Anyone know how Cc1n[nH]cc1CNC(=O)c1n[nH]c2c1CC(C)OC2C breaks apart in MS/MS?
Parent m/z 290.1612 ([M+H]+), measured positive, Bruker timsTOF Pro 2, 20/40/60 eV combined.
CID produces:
x <- c(83.061, 95.061, 135.056, 179.082, 196.109, 208.109, 290.162)
y <- c(9, 100, 29, 68, 7, 9, 12)
label <- c("C4H7N2+", "C5H7N2+", "C7H7N2O+", "C9H11N2O2+", "C9H14N3O2+", "C10H14N3O2+", "C14H20N5O2+")
